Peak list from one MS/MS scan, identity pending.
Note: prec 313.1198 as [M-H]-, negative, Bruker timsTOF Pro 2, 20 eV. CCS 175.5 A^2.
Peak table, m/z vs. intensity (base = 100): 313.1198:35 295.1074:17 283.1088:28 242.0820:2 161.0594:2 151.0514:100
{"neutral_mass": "314.1267", "precursor_ion": "C17H17N2O4-", "fragments": "295.1074 C17H15N2O3-; 283.1088 C16H15N2O3-; 151.0514 C7H7N2O2-", "formula": "C17H18N2O4", "smiles": "COc1ncccc1C(=O)NC1(CO)COc2ccccc2C1"}
